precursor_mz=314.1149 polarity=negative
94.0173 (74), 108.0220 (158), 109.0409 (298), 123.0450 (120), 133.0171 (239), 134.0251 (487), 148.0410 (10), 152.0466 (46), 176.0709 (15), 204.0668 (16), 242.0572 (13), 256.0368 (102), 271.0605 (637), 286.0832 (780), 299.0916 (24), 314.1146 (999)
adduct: [M-H]-
candidate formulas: C16H17N3O4 (+0.9 ppm), C11H18ClN7O2 (+3.6 ppm), C14H16F3N3O2 (+8.6 ppm); 44 CHNOPSFCl formulas within 10 ppm
formula: C16H17N3O4
fragments: 286.0832 C14H12N3O4-; 271.0605 C13H9N3O4-; 109.0409 C5H5N2O-
rdbe: 10
groups: amide; methoxy; benzene ring; pyrimidine
smiles: COc1ccc2c(c1)C(NC(=O)c1cnc(OC)nc1)CCO2
instrument: Bruker timsTOF Pro 2
collision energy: 20/40/60 eV combined
ccs: 176.5
